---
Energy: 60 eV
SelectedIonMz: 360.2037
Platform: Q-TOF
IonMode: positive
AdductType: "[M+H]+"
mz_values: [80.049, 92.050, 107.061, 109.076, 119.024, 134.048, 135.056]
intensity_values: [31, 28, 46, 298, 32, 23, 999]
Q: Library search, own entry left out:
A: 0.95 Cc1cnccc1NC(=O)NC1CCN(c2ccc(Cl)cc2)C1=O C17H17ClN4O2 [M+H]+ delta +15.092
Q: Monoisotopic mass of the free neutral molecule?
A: 359.1957
Q: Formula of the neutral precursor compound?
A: C18H25N5O3
Q: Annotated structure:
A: Cc1cnccc1NC(=O)NC(c1nc(C(C)C)no1)C1CCOCC1
